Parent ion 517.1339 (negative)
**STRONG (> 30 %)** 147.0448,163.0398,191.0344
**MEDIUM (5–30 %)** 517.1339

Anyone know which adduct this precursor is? [M-H]-. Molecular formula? C25H26O12. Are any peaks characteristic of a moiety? 163.0398 = coumarate. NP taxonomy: Terpenoids; Monoterpenoids. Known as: 10-O-Coumaroyl-10-O-deacetylasperuloside. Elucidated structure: O=C(C=Cc1ccc(O)cc1)OCC1=CC2OC(=O)C3=COC(OC4OC(CO)C(O)C(O)C4O)C1C32. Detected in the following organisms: Daphniphyllum himalense, Daphniphyllum himalaense, Daphniphyllum angustifolium. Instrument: Orbitrap ID-X. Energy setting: 20% (normalized).
